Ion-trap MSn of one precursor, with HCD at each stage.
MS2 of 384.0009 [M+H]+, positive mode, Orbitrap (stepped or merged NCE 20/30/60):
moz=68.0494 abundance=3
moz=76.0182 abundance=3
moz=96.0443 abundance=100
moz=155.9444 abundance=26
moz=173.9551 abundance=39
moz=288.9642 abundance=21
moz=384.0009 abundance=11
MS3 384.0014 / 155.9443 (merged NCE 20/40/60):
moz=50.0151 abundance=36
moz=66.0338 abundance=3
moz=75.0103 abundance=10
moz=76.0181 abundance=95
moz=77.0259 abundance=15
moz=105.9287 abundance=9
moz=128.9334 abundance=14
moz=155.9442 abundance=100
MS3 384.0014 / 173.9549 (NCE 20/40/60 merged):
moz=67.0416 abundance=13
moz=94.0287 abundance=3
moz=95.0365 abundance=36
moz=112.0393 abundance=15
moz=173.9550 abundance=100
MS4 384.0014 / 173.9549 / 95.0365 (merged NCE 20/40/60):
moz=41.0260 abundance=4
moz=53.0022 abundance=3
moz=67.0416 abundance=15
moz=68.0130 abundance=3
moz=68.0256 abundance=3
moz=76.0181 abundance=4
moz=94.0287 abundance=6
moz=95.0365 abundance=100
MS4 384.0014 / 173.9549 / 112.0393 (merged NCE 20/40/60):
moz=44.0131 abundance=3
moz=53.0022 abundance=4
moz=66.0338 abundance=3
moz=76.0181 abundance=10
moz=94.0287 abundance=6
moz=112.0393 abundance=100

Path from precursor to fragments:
C14H15BrN3O3S+, minus C9H12N2O3S gives C5H3BrN+
Formula: C14H14BrN3O3S
Smiles: c1cnccc1OC1CCN(S(=O)(=O)c2cncc(Br)c2)C1
